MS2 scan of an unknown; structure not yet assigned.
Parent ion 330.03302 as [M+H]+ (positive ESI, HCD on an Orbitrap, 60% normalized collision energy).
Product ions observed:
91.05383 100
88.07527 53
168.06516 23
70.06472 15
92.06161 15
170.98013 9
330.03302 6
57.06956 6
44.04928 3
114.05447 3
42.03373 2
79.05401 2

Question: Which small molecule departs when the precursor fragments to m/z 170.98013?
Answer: C6H9NO4
Question: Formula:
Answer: C13H16BrNO4
Question: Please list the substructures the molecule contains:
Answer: lactone, amide, morpholine
Question: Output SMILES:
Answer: O=C1OC2C(Br)C3CC2C1C3C(=O)N1CCOCC1
